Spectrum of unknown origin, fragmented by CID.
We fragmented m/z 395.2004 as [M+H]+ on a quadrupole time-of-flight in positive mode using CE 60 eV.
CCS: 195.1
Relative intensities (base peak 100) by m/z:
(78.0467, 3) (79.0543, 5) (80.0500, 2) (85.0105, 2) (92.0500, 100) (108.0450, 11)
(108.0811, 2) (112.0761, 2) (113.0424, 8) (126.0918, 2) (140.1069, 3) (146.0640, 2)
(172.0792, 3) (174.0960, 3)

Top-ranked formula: C20H30N2O4S. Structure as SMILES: CCC(C)(CO)C(=O)N1CCOC2(CCS(=O)(=Nc3ccccc3)CC2)C1.
